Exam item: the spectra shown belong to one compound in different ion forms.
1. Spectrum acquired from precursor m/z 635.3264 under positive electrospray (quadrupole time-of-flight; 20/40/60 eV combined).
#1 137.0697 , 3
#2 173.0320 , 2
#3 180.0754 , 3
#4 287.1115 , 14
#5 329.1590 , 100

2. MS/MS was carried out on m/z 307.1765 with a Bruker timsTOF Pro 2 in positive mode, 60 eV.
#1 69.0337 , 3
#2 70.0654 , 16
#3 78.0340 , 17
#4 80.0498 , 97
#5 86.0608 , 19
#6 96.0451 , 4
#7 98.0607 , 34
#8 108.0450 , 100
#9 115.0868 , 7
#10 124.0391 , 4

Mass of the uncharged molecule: 306.1686 from 635.3264 as [2M+Na]+; 306.1692 from 307.1765 as [M+H]+.
Q: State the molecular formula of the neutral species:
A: C15H22N4O3
Q: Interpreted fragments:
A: from the [2M+Na]+ precursor, 329.1590 C15H22N4NaO3+; 287.1115 C12H16N4NaO3+; 180.0754 C6H11N3NaO2+; 137.0697 C5H10N2NaO+
Q: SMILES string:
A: CC(C)Oc1ncccc1CNC(=O)N1CCC(C(N)=O)C1
